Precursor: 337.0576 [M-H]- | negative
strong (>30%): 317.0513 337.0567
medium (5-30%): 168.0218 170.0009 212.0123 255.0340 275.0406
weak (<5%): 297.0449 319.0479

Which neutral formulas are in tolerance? C13H14ClF3N2O3 (+1.1 ppm), C15H16FN2O2PS (-1.6 ppm), C18H17Cl2FO (+2.4 ppm), C9H18F3N2O4PS (-8.4 ppm); 107 CHNOPSFCl formulas within 10 ppm
Which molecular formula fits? C13H14ClF3N2O3
Formula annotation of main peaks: 317.0513 C13H12ClF2N2O3-; 297.0449 C13H11ClFN2O3-; 275.0406 C11H10ClF2N2O2-; 255.0340 C11H9ClFN2O2-; 168.0218 C8H7ClNO-
Structure, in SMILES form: CC(=O)Nc1ccc(Cl)c(C(=O)N(CCO)CC(F)(F)F)c1
Proper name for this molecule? 2-chloro-5-acetamido-N-(2-hydroxyethyl)-N-(2,2,2-trifluoroethyl)benzamide
Instrument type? Bruker timsTOF Pro 2
Energy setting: 20 eV
Collision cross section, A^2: 163.8
